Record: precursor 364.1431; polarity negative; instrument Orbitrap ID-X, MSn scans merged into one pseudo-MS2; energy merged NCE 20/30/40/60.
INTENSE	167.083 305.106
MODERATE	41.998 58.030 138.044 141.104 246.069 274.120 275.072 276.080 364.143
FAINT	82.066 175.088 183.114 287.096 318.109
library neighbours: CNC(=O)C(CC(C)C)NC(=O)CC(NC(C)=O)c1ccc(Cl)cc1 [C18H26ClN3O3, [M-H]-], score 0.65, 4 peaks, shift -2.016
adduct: [M-H]-
formula: C18H24ClN3O3
fragments: 305.106 C16H18ClN2O2-; 246.069 C14H13ClNO-; 167.083 C8H11N2O2-; 141.104 C7H13N2O-; 41.998 CNO-
smiles: CNC(=O)C1(NC(=O)CC(NC(C)=O)c2ccc(Cl)cc2)CCCC1
